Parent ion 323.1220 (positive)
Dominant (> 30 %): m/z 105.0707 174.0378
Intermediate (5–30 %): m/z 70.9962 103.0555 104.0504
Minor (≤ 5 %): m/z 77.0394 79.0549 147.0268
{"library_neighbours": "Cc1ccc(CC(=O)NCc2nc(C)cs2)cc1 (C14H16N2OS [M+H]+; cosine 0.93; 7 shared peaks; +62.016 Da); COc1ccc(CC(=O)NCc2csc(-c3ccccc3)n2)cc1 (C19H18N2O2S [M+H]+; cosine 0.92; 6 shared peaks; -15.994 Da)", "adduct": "[M+H]+", "formula": "C19H18N2OS", "fragments": "174.0378 C10H8NS+; 105.0707 C8H9+; 104.0504 C7H6N+; 103.0555 C8H7+; 79.0549 C6H7+; 77.0394 C6H5+", "name": "2-phenyl-N-[(2-phenyl-1,3-thiazol-4-yl)methyl]propanamide", "smiles": "CC(C(=O)NCc1csc(-c2ccccc2)n1)c1ccccc1", "instrument": "Bruker timsTOF Pro 2", "collision_energy": "40 eV", "ccs": "177.0"}
